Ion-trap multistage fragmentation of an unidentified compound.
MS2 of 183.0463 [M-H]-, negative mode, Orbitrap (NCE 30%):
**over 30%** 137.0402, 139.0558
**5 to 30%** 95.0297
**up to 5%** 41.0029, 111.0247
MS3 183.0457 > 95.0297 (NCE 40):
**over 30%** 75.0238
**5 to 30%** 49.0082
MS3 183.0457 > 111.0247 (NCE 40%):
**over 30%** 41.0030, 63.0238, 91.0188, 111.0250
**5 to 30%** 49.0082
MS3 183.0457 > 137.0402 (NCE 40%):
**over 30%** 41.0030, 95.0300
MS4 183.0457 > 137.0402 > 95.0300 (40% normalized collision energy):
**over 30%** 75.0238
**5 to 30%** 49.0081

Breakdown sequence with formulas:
C9H8FO3- -(C3H4O3)-> C6H4F-
C9H8FO3- -(CH2O2)-> C8H6FO- -(C2H2O)-> C6H4F-
1. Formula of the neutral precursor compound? C9H9FO3
2. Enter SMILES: CC(O)(C(=O)O)c1ccc(F)cc1
